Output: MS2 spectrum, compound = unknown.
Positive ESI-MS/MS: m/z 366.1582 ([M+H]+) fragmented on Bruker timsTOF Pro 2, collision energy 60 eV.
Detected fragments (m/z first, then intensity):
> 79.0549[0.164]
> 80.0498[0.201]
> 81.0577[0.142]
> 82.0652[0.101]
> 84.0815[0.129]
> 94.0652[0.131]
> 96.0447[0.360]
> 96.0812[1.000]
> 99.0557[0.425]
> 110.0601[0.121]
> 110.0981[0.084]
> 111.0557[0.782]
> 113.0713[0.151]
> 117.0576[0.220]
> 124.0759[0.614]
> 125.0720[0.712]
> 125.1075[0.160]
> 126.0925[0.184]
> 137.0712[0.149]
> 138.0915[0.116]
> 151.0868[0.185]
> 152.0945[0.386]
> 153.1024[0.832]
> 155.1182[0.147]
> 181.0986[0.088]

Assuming [M+H]+, subtracting the adduct gives 366.1582 - 1.0073 = 365.1509 Da for the neutral.
Mass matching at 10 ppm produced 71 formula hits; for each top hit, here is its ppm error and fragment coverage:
C13H21F2N5O5 -0.4 ppm, 100%
C18H24ClN3O3 +0.8 ppm, 100%
C17H24N3O4P +1.3 ppm, 100%
Explained-intensity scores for C18H24ClN3O3 and C13H21F2N5O5 are indistinguishable; the molecular formula is C18H24ClN3O3 (+0.8 ppm, RDBE 8).
Breaking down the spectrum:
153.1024 C8H13N2O+, loss of C10H12ClNO2
125.0720 C6H9N2O+, loss of C12H16ClNO2
124.0759 C7H10NO+, loss of C11H15ClN2O2
111.0557 C5H7N2O+, loss of C13H18ClNO2
96.0812 C6H10N+, loss of C12H15ClN2O3
Fragment-to-structure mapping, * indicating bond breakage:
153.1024 *N1CCCC2C(=O)N(C)CC21
124.0759 *CCC1C(=O)N(C)CC1*
Structure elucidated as N1(C)CC2C(CCCN2C(=O)NCC(OC)c2ccc(Cl)cc2)C1=O; its formula is C18H24ClN3O3.
